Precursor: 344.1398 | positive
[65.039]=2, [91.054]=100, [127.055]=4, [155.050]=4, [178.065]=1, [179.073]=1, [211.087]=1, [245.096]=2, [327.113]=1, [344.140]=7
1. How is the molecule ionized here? [M+H]+
2. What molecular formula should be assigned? C21H17N3O2
3. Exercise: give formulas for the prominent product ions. 127.055 C10H7+, 91.054 C7H7+
4. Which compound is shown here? N-benzyl-2-[5-(naphthalen-1-yl)-1,2,4-oxadiazol-3-yl]acetamide
5. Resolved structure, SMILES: c1ccc2ccccc2c1-c1nc(CC(=O)NCc2ccccc2)no1
6. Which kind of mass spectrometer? Bruker timsTOF Pro 2
7. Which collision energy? stepped 20/40/60 eV
8. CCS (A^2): 188.2
